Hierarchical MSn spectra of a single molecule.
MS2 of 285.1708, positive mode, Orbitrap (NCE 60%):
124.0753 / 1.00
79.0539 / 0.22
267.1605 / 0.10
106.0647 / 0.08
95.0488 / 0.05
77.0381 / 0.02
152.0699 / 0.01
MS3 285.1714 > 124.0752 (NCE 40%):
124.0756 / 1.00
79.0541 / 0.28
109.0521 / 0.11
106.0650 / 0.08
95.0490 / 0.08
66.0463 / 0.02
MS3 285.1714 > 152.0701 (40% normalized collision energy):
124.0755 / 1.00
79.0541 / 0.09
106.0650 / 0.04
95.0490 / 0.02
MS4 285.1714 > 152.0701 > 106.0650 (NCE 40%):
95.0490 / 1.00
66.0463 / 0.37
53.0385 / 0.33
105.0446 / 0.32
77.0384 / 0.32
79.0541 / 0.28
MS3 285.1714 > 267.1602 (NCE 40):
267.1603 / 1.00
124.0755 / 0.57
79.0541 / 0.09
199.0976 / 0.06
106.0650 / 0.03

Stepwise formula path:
C16H21N4O+ -(H2O)-> C16H19N4+
What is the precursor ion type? [M+H]+
From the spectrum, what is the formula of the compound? C16H20N4O
Structure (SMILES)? C(=O)(Nc1cc(C2CCCC2)[nH]n1)c1cc(CC)ccn1
